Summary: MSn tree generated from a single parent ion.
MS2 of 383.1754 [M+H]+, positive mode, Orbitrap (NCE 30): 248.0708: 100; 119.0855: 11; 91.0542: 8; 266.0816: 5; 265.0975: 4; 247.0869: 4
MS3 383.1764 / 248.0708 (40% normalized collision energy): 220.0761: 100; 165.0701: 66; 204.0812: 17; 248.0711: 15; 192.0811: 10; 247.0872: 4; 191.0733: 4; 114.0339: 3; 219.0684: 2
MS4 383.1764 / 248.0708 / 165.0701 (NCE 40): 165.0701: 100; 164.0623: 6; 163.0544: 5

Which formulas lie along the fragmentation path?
C25H23N2O2+, minus C9H13N gives C16H10NO2+
formula: C25H22N2O2
class: Organoheterocyclic compounds / Quinolines and derivatives
smiles: c1cccc2nc(-c3ccccc3)c(O)c(C(=O)NC(CC)c3ccccc3)c12
